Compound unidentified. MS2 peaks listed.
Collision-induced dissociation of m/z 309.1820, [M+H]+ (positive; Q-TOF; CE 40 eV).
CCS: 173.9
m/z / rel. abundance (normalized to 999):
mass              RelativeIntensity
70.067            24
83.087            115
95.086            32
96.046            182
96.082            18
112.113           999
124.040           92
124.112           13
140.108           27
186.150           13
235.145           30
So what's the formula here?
C16H24N2O4
Substructures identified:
ester; amide; pyrrolidine
Which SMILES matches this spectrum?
CCOC(=O)C1(C(C)C)CCN(C(=O)Cc2cc(C)on2)C1
